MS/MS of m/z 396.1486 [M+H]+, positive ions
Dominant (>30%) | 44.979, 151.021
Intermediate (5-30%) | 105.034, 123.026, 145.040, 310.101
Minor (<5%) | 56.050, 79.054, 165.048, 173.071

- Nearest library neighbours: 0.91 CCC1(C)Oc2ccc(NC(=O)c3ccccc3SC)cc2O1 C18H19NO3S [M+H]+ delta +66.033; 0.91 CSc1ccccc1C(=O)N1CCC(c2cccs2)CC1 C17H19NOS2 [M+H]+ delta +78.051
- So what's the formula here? C20H21N5O2S
- Which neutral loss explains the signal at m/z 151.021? C12H15N5O
- Structure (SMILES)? CSc1ccccc1C(=O)N1CCN(c2ccc3nnn(C)c(=O)c3c2)CC1
- Record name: 3-methyl-6-{4-[2-(methylsulfanyl)benzoyl]piperazin-1-yl}-3,4-dihydro-1,2,3-benzotriazin-4-one
- Which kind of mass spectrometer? Orbitrap ID-X
- Energy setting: NCE 60%
